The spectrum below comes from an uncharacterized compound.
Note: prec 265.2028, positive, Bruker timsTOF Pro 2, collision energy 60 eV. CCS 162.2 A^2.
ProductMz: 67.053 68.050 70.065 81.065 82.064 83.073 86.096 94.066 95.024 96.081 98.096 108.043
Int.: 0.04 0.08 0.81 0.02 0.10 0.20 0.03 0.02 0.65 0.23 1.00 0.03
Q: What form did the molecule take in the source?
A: [M+H]+
Q: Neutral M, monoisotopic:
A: 264.1950
Q: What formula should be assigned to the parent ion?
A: C14H25N4O+
Q: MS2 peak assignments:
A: 98.096 C6H12N+; 96.081 C6H10N+; 95.024 C4H3N2O+; 83.073 C5H9N+; 82.064 C5H8N+; 70.065 C4H8N+; 68.050 C4H6N+; 67.053 C5H7+
Q: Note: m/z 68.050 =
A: C4H6N+
Q: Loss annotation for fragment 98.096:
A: C8H13N3O
Q: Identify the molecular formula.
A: C14H24N4O
Q: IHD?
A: 5
Q: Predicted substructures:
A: amide; tertiary amine; piperidine; pyrazole
Q: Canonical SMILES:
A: CC(C)CN(C(=O)c1cc[nH]n1)C1CCN(C)CC1
